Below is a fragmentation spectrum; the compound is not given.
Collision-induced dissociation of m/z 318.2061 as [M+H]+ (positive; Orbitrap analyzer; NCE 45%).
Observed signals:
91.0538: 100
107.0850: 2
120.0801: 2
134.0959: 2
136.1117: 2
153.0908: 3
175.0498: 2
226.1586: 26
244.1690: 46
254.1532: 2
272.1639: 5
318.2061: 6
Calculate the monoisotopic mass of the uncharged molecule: 317.1991. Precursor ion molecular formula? C19H28NO3+. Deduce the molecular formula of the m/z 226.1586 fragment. C16H20N+. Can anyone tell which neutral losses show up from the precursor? C3H6O2 (C3H6O2 (methyl acetate or propionic acid)) to 244.1690. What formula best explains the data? C19H27NO3. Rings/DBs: 7. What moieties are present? ester, alcohol, tertiary amine, benzene ring, piperidine. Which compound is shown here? ethyl 2-benzyl-6-hydroxyoctahydro-8a(1H)-isoquinolinecarboxylate. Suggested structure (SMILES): CCOC(=O)C12CCC(O)CC1CCN(Cc1ccccc1)C2.
